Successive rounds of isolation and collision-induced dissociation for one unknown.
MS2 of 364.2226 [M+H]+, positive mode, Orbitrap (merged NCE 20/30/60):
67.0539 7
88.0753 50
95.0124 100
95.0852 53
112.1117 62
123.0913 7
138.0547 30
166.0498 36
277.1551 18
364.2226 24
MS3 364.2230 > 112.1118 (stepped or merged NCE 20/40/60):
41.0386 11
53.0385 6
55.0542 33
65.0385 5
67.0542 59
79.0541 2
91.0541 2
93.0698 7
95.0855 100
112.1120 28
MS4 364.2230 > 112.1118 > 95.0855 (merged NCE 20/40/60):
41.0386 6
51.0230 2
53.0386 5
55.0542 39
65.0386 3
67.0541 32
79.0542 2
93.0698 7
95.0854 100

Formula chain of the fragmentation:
C19H30N3O4+ -(C12H16N2O4)-> C7H14N+ -(H3N)-> C7H11+
formula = C19H29N3O4
smiles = CC(NC(=O)c1ccoc1)C(=O)NCC1(N2CCOCC2)CCCCC1
